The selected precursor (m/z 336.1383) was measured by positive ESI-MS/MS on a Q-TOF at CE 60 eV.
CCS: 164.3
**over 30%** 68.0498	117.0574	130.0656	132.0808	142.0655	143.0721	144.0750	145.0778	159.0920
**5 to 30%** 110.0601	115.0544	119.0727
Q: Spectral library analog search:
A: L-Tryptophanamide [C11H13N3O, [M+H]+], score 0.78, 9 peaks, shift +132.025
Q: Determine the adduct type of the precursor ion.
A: [M+H]+
Q: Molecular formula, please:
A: C16H21N3O3S
Q: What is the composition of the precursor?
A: C16H22N3O3S+
Q: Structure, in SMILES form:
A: Cc1noc(C)c1CNc1cccc2c1CCN(S(C)(=O)=O)C2
